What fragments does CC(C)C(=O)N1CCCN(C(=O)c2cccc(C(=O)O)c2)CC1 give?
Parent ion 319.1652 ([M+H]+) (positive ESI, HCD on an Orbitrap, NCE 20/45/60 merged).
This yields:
319.1656 423
249.1236 951
206.0814 338
149.0236 999
139.0394 60
133.0286 299
121.0288 145
105.0337 47
65.0387 85
43.0543 55
41.0387 49
